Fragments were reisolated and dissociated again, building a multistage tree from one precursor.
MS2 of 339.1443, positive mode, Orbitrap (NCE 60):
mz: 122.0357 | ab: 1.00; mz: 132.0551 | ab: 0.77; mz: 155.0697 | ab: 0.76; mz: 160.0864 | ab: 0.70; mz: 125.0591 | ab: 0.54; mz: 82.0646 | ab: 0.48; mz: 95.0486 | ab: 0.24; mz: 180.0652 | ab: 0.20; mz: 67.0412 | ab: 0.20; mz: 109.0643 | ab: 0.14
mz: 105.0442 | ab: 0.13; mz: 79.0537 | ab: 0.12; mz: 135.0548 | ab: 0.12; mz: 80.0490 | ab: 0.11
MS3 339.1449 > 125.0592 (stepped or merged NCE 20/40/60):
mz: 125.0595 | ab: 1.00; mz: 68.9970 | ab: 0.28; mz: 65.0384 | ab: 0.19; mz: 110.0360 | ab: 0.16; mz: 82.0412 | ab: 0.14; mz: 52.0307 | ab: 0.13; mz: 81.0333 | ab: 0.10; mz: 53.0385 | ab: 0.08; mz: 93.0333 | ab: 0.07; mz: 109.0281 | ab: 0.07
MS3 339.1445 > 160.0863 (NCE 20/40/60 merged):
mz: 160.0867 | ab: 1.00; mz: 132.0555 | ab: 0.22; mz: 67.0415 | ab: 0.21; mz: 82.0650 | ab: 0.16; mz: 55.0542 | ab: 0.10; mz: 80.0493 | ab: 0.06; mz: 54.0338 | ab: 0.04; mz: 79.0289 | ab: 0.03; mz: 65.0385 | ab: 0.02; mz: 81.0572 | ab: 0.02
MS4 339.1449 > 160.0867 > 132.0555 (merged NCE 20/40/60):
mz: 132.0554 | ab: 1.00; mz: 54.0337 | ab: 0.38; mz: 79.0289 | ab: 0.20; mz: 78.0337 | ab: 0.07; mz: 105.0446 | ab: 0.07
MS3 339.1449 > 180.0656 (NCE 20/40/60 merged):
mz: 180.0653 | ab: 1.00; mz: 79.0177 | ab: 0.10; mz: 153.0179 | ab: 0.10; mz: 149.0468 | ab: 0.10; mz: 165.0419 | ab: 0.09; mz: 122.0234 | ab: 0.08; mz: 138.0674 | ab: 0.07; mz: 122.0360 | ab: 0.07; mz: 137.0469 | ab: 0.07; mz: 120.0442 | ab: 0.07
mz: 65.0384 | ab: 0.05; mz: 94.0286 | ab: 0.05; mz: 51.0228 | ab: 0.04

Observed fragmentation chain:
C18H19N4O3+ -(C11H10N4O)-> C7H9O2+
C18H19N4O3+ -(C9H9NO3)-> C9H10N3+ -(C2H4)-> C7H6N3+
C18H19N4O3+ -(C9H9N3)-> C9H10NO3+
ADDUCT: [M+H]+
FORMULA: C18H18N4O3
NAME: 2-cyclopropyl-N-(3,5-dimethoxyphenyl)imidazo[1,2-b]pyridazine-6-carboxamide
SMILES: COc1cc(NC(=O)c2ccc3nc(C4CC4)cn3n2)cc(OC)c1
